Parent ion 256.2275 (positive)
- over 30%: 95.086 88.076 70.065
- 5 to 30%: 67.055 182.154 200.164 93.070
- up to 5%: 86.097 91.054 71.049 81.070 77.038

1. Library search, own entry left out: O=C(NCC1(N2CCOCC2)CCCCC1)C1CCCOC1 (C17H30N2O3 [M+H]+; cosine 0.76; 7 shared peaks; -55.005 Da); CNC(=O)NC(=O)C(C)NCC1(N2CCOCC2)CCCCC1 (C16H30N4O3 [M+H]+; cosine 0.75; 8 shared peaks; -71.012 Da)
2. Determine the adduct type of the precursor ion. [M+H]+
3. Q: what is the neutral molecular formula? C15H29NO2
4. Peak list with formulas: 200.164 C11H22NO2+, 182.154 C11H20NO+, 95.086 C7H11+, 93.070 C7H9+, 88.076 C4H10NO+, 86.097 C5H12N+, 70.065 C4H8N+, 67.055 C5H7+
5. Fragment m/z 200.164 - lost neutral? C4H8
6. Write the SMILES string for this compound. C1CC(NC2CC(C)(C)OC2(C)C)CCC1CO
7. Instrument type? Bruker timsTOF Pro 2
8. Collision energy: 40 eV
9. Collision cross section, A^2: 165.7
